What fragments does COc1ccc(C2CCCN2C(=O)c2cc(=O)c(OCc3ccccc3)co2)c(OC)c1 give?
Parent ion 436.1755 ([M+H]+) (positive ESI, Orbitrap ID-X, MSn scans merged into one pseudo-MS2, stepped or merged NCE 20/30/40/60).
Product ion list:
(51.023,3) [C4H3+] | (63.023,3) | (65.038,30) |
(68.997,78) | (70.065,3) [C4H8N+] | (91.054,100) [C7H7+] |
(96.081,4) | (139.002,40) [C6H3O4+] | (152.071,5) [C8H10NO2+] |
(180.066,2) [C9H10NO3+] | (208.060,75) [C10H10NO4+] | (339.123,5)
